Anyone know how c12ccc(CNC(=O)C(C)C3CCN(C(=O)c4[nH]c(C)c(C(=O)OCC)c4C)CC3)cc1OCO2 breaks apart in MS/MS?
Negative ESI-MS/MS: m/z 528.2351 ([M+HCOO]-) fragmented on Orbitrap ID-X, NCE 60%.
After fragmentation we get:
strong (>30%): 289.1548 209.0922 166.0865
medium (5-30%): 121.0288 137.0713 261.1598 482.2290 94.0656
